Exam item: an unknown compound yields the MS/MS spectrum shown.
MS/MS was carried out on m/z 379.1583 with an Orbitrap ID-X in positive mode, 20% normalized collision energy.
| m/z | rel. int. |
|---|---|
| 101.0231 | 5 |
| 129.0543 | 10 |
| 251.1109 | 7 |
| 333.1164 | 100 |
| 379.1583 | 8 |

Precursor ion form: [M+H]+. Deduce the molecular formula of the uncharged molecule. C15H21F3N4O4. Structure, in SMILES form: CCOC(=O)CCC(=O)N1CCC(n2nc(C(F)(F)F)n(C)c2=O)CC1.
